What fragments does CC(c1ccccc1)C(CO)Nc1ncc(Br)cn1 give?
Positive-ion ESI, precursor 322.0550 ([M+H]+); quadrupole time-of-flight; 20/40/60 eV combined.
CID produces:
91.054:100[C7H7+] 105.070:79[C8H9+] 322.055:28[C14H17BrN3O+] 131.086:28[C10H11+] 173.967:22[C4H5BrN3+] 149.097:20[C10H13O+] 79.054:15[C6H7+]
CCS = 164.0
